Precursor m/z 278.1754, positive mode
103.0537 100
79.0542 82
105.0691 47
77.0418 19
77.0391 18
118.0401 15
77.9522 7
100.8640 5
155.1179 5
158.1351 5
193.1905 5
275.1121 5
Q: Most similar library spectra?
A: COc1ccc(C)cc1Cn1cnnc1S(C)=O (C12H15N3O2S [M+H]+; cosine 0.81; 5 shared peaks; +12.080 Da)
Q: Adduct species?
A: [M+H]+
Q: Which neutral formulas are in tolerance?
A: C16H23NO3 (+1.2 ppm), C11H24ClN5O (+4.3 ppm), C10H24N5O2P (+4.9 ppm); 8 CHNOPSFCl formulas within 10 ppm
Q: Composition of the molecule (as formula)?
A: C16H23NO3
Q: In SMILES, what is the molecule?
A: CCc1ccc(C(=O)NC(C)(CC(=O)O)C(C)C)cc1
Q: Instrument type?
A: Bruker timsTOF Pro 2
Q: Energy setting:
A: 60 eV
Q: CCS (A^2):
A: 167.7
